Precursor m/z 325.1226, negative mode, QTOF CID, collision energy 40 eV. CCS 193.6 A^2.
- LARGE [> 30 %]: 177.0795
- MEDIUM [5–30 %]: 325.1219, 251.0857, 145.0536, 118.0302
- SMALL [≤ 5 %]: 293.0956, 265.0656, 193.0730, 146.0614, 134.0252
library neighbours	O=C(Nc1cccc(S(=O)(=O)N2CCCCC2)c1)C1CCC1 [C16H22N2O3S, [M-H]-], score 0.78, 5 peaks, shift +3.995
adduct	[M-H]-
formula	C15H22N2O4S
precursor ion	C15H21N2O4S-
smiles	COCCC(=O)Nc1ccc(S(=O)(=O)NC2CCCC2)cc1
